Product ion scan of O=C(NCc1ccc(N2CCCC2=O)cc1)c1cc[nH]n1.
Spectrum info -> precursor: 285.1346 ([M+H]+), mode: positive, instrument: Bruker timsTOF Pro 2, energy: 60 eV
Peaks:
Peak	mass/charge	RA	label
1	77.0381	8	C6H5+
2	89.0401	5	C7H5+
3	90.0464	8	C7H6+
4	91.0543	10	C7H7+
5	92.0620	4	C7H8+
6	95.0243	11	C4H3N2O+
7	106.0655	100	C7H8N+
8	115.0539	3	C9H7+
9	116.0628	3	C9H8+
10	117.0574	3	C8H7N+
11	118.0649	19	C8H8N+
12	119.0735	22	C8H9N+
13	128.0620	5	C10H8+
14	131.0856	6	C10H11+
15	144.0816	12	C10H10N+
16	145.1090	3
17	146.0962	10	C10H12N+
18	162.0936	4
19	174.0913	19	C11H12NO+
CCS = 235.4
